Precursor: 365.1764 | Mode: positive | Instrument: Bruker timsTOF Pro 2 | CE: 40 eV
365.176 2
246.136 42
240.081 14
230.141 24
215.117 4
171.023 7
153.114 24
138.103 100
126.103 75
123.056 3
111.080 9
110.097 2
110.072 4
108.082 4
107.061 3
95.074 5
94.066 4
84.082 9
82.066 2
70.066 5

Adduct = [M+H]+
Neutral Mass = 364.1681
Candidate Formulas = C15H28F4O3S (-1.1 ppm), C11H19F3N10O (-1.1 ppm), C16H24N6O2S (+2.7 ppm), C9H24F3N8O2P (-5.7 ppm), C21H24N4S (-8.4 ppm); 68 CHNOPSFCl formulas within 10 ppm
Formula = C16H24N6O2S
Precursor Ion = C16H25N6O2S+
Diagnostic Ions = 70.066 = pyrrolinium (proline/pyrrolidine immonium)
Name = N-{[4-methyl-5-(propan-2-yl)-4H-1,2,4-triazol-3-yl]methyl}-5-(pyrrolidine-1-sulfonyl)pyridin-2-amine
Smiles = N(Cc1nnc(C(C)C)n1C)c1ccc(S(=O)(=O)N2CCCC2)cn1
